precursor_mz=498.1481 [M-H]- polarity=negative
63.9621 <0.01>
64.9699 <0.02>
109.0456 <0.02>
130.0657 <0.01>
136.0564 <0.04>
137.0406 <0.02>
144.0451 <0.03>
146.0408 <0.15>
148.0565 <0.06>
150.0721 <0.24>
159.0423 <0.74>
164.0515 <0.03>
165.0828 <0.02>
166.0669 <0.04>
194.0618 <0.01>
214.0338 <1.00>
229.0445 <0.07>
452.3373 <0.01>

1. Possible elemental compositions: C23H25F4N3O3S (+0.2 ppm), C20H29N5O6S2 (-1.1 ppm), C16H29Cl2FN9O2P (+2.2 ppm); 188 CHNOPSFCl formulas within 5 ppm
2. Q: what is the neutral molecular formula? C23H25F4N3O3S
3. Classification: Carboxylic acids and derivatives / Amino acids, peptides, and analogues
4. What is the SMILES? c1(S(=O)(=O)NC(Cc2cccc(C(F)(F)F)c2)C(=O)N2CCCC2)cc(F)c2c(c1)CCNC2
5. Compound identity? PFI-2
6. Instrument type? Orbitrap ID-X
7. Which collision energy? NCE 60
